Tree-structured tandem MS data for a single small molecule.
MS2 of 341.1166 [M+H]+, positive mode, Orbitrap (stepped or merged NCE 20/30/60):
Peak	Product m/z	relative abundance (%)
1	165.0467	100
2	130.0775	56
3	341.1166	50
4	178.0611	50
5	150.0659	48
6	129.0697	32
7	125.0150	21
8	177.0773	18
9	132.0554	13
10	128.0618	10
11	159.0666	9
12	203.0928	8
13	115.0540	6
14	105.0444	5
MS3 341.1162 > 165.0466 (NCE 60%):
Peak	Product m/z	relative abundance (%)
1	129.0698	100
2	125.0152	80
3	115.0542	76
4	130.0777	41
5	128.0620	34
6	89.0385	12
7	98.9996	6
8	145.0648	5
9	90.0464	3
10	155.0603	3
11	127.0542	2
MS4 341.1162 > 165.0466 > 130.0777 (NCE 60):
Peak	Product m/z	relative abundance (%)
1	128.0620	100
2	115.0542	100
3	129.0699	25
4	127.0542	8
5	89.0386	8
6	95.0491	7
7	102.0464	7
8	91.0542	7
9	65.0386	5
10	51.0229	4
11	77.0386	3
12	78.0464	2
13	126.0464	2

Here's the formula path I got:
C18H18ClN4O+ -(C8H8N4O)-> C10H10Cl+ -(Cl)-> C10H10+
{"formula": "C18H17ClN4O", "smiles": "Cc1nc2nccc(C(=O)NC3CC(c4ccc(Cl)cc4)C3)c2[nH]1", "name": "2-methyl-N-[(1r,3r)-3-(4-chlorophenyl)cyclobutyl]-3H-imidazo[4,5-b]pyridine-7-carboxamide"}
